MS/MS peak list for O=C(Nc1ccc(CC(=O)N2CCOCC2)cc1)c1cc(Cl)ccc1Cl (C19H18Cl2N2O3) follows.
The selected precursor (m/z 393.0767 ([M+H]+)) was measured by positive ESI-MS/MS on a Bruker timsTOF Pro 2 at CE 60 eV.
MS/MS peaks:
+ 0-5%	70.065 [C4H8N+] / 108.984 [C6H2Cl+]
++ 5-30%	88.076 [C4H10NO+] / 107.049 / 144.961 [C6H3Cl2+]
+++ 30-100%	172.956 [C7H3Cl2O+]
